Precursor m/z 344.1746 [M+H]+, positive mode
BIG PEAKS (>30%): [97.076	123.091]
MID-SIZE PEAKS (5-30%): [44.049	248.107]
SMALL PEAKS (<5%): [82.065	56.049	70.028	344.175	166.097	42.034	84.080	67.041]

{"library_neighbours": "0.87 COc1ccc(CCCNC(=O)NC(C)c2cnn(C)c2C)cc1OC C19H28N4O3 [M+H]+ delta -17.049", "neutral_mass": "343.1678", "formula": "C14H25N5O3S", "smiles": "Cc1c(C(C)NC(=O)NC2CCN(S(C)(=O)=O)CC2)cnn1C", "instrument": "Orbitrap ID-X", "collision_energy": "NCE 15/20/30/60 merged"}
